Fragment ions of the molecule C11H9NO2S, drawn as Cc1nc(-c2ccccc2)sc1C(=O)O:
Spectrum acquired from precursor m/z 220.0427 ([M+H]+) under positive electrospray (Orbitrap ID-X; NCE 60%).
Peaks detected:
major, > 30 %: m/z 44.9791, 104.0491, 73.0103
moderate, 5–30 %: m/z 176.0528 [C10H10NS+], 70.9946, 121.0103
minor, ≤ 5 %: m/z 95.0488, 220.0429 [C11H10NO2S+], 77.0383 [C6H5+], 91.0539, 83.0124
